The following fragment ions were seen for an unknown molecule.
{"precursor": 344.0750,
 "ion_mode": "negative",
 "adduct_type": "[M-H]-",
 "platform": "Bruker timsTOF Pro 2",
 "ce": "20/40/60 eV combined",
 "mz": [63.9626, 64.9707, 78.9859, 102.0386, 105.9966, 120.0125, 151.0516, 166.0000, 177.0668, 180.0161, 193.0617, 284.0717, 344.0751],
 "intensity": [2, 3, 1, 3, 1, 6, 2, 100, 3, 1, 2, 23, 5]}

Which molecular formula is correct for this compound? C13H19N3O4S2. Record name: 6-methoxy-N-[2-(thiomorpholine-4-sulfonyl)ethyl]pyridine-3-carboxamide. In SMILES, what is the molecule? C(CNC(=O)c1ccc(OC)nc1)S(=O)(=O)N1CCSCC1.
